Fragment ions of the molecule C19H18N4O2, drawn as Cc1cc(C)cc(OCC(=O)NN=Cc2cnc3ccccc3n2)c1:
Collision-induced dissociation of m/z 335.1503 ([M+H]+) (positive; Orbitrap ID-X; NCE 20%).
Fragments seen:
<peaks>
123.0805;4
135.0805;17
156.0557;4
157.0762;4
158.0714;2
160.0758;7
161.0837;7
163.0755;10
170.0715;24
173.0824;100
185.0824;32
213.0774;6
263.1180;5
290.1291;3
317.1399;9
335.1505;20
</peaks>
